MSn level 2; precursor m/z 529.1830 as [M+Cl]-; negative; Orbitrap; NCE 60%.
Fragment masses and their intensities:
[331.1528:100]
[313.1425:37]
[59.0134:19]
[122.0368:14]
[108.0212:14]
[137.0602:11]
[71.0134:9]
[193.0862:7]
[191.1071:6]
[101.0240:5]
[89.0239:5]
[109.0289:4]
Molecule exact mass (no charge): 494.2152. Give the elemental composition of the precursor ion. C25H34ClO10-. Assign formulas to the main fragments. 122.0368 C7H6O2-; 108.0212 C6H4O2-; 59.0134 C2H3O2-. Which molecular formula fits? C25H34O10. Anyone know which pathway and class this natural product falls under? Shikimates and Phenylpropanoids > Diarylheptanoids. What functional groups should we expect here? phenol, alcohol, glycoside, benzene ring. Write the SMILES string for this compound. OCC1OC(OC(CCCCc2ccc(O)c(O)c2)CCc2ccc(O)c(O)c2)C(O)C(O)C1O. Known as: Rubranoside A.
